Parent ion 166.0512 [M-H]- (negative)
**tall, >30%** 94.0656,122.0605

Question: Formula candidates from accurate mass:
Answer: C8H9NO3 (+1.4 ppm), C6H11F2NS (+2.7 ppm)
Question: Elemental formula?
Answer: C8H9NO3
Question: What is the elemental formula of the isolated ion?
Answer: C8H8NO3-
Question: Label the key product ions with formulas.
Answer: 122.0605 C7H8NO-; 94.0656 C6H8N-
Question: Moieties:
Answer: carboxylic acid; pyridine
Question: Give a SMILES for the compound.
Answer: c1c(C(=O)O)cc(CC)[nH]c1=O
Question: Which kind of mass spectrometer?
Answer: Orbitrap ID-X
Question: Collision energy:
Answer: 30% (normalized)
